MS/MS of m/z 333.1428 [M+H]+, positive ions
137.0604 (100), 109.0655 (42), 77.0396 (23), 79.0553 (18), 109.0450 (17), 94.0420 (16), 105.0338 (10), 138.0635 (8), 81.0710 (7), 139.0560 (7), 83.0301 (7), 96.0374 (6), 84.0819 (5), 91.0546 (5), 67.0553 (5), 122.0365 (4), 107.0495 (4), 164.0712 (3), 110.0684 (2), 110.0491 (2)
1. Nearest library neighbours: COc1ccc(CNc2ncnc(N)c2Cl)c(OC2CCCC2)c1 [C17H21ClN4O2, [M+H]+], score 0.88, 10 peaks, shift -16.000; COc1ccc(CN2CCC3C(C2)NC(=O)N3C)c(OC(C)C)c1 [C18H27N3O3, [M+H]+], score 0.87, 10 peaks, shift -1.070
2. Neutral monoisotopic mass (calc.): 332.1348
3. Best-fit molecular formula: C15H19F3N2O3
4. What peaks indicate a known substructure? 91.0546 = benzyl/tropylium
5. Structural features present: methoxy, urea, benzene ring
6. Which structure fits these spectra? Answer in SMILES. C1CCC(F)C1NC(=O)NCc1cc(OC)ccc1OC(F)F
7. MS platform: Bruker timsTOF Pro 2
8. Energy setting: 60 eV
9. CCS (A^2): 172.4
